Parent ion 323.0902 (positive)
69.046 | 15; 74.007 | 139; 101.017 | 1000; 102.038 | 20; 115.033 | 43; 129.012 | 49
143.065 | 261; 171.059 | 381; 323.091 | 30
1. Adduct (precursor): [M+H]+
2. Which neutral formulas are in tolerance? C12H11FN6O4 (+1.1 ppm), C10H13F3N6OS (+1.7 ppm), C11H15F5O5 (-3.2 ppm), C8H18F3N4O2PS (-3.4 ppm), C19H14O5 (-3.7 ppm); 82 CHNOPSFCl formulas within 10 ppm
3. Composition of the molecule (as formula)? C10H13F3N6OS
4. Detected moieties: thioether, trifluoromethyl
5. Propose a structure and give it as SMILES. CC(C)c1noc(C(C)Sc2nnnn2CC(F)(F)F)n1
6. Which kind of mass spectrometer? Bruker timsTOF Pro 2
7. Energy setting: 20/40/60 eV combined
8. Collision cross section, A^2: 163.8
